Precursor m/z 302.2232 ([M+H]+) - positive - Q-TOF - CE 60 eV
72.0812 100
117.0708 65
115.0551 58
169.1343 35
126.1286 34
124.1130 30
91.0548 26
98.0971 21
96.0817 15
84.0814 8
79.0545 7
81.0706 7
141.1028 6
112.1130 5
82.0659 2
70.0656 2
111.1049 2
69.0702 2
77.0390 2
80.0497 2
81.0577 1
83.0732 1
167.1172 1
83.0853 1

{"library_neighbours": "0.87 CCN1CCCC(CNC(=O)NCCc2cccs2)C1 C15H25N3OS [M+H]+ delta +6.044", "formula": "C18H27N3O", "smiles": "CCN1CCCC(CNC(=O)NC2Cc3ccccc3C2)C1"}
